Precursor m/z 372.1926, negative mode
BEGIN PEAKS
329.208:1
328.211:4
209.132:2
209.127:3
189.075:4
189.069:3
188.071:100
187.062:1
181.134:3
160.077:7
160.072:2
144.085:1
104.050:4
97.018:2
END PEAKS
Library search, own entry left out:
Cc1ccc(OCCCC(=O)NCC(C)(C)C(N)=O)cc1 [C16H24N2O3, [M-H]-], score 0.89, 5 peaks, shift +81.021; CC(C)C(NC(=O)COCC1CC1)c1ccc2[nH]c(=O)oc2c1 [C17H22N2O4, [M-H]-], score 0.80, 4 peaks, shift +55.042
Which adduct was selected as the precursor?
[M-H]-
Molecular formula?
C20H27N3O4
What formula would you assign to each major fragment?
188.071 C11H10NO2-, 160.077 C10H10NO-, 104.050 C7H6N-
Identify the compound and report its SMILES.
CCN1CCCC1CN1CC(C(=O)NC(C(=O)O)c2ccccc2)CC1=O
Instrument:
Bruker timsTOF Pro 2
Energy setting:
40 eV
CCS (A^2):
204.8
